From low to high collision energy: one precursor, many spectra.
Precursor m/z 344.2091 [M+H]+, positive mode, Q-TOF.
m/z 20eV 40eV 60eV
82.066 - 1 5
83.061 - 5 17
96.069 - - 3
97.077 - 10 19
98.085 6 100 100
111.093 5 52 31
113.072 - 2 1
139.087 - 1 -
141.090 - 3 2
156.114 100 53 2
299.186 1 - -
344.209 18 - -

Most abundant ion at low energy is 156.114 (C7H14N3O+); at high energy it is 98.085 (C5H10N2+).
{"fragments": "156.114 C7H14N3O+; 111.093 C6H11N2+; 98.085 C5H10N2+; 97.077 C5H9N2+; 83.061 C4H7N2+", "formula": "C18H25N5O2", "smiles": "C(C(N)=O)N1CCN(Cc2nc(-c3ccc(C(C)C)cc3)no2)CC1"}
